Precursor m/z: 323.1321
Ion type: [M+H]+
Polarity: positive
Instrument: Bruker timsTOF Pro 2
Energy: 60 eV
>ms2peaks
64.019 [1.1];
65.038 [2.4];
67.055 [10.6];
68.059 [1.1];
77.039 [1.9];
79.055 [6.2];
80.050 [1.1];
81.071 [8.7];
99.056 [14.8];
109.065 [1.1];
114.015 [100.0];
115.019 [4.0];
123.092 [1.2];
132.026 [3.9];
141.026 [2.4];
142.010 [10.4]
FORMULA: C15H16F2N4O2
SMILES: Cc1nnc(CC2CCC(NC(=O)c3ncc(F)cc3F)C2)o1
NAME: 3,5-difluoro-N-[(1S,3R)-3-[(5-methyl-1,3,4-oxadiazol-2-yl)methyl]cyclopentyl]pyridine-2-carboxamide
